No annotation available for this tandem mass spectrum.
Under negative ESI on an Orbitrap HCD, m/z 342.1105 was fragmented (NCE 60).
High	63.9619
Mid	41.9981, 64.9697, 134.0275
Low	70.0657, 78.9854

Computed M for [M-H]-: 342.1105 + 1.0073 = 343.1178
My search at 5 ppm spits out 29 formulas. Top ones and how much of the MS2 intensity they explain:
C12H20F3N3O3S +0.1 ppm, 100%
C10H17N9O3S +0.8 ppm, 100%
C15H19F2N3O2S +3.4 ppm, 100%
C9H22ClN7O3S -4.5 ppm, 100%
Fragment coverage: C12H20F3N3O3S equals C10H17N9O3S. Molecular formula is C12H20F3N3O3S (+0.1 ppm, RDBE 3).
Proposed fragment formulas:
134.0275 C4H8NO2S-, loss of C8H11F3N2O
78.9854 CH3O2S-, loss of C11H16F3N3O
70.0657 C4H8N-, loss of C8H11F3N2O3S
64.9697 HO2S-, loss of C12H18F3N3O
63.9619 O2S-, loss of C12H19F3N3O
41.9981 CNO-, loss of C11H19F3N2O2S; cyanate
It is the C12H20F3N3O3S compound drawn as O=C(NCC1CCN(CC(F)(F)F)C1)N1CCS(=O)(=O)CC1.
